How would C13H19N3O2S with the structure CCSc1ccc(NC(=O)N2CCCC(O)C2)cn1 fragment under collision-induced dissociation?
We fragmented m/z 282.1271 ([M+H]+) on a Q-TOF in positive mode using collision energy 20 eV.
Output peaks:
tall (above 30% of base peak):
181.044 [C8H9N2OS+]	282.128 [C13H20N3O2S+]
medium (5-30%):
102.092 [C5H12NO+]
short (below 5%):
153.012 [C6H5N2OS+]
